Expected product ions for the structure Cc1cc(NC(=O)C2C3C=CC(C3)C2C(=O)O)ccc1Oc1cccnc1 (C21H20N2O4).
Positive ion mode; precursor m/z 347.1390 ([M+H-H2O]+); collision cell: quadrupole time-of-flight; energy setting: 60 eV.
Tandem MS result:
mass=79.043, height=0.65 [C5H5N+]; mass=130.066, height=0.34 [C9H8N+]; mass=143.074, height=0.27 [C10H9N+]; mass=159.069, height=0.28 [C10H9NO+]; mass=187.064, height=0.59 [C11H9NO2+]; mass=211.088, height=0.64 [C13H11N2O+]; mass=227.083, height=0.37 [C13H11N2O2+]; mass=281.093, height=1.00 [C16H13N2O3+]
